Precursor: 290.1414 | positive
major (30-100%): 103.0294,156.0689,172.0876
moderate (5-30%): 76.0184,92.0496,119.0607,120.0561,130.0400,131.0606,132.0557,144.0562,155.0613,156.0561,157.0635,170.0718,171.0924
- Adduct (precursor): [M+H]+
- From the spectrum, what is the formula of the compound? C17H15N5
- Major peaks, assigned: 172.0876 C10H10N3+; 156.0689 C10H8N2+; 103.0294 C6H3N2+
- What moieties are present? nitrile, benzene ring, pyridine, pyrrolidine, imidazole
- Which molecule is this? 6-[2-(1H-1,3-benzodiazol-2-yl)pyrrolidin-1-yl]pyridine-3-carbonitrile
- Enter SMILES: N#Cc1ccc(N2CCCC2c2nc3ccccc3[nH]2)nc1
- MS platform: Bruker timsTOF Pro 2
- Collision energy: 60 eV
- Collision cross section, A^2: 171.8
